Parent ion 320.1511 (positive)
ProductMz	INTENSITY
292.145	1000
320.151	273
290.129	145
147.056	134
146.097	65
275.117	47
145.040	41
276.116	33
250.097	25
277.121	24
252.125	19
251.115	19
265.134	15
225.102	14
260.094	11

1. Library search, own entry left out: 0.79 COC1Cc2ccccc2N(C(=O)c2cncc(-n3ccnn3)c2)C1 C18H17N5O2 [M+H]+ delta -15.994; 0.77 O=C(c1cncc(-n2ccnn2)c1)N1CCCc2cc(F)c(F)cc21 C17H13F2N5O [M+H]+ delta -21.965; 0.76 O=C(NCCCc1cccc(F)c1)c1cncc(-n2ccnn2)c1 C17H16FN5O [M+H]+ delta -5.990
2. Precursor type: [M+H]+
3. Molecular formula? C18H17N5O
4. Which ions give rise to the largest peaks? 146.097 C10H12N+
5. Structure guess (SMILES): c12ccccc1N(C(=O)c1cncc(-n3ccnn3)c1)CC(C)C2
6. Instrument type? Bruker timsTOF Pro 2
7. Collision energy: 20 eV
8. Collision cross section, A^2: 179.2
